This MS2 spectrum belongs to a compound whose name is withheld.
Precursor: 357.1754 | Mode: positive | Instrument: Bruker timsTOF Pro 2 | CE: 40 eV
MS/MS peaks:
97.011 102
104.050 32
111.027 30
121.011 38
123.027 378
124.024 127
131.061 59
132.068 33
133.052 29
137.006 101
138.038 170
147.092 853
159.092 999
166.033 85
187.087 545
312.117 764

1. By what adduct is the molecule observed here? [M+H]+
2. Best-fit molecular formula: C19H24N4OS
3. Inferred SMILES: CCc1nc2ccccc2n1CC(=O)NCC(c1cccs1)N(C)C
